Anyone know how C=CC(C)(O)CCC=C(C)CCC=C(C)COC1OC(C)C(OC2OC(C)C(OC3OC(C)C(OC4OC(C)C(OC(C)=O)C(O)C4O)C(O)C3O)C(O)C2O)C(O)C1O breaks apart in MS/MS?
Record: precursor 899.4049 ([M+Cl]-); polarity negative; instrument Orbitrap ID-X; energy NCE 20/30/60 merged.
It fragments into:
abundant [>30%] | 59.0135 [C2H3O2-] 205.0708 [C8H13O6-] 85.0293 [C4H5O2-] 71.0136 [C3H3O2-]
